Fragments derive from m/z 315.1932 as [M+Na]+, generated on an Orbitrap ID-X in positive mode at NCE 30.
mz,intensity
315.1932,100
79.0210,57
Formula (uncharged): C18H28O3
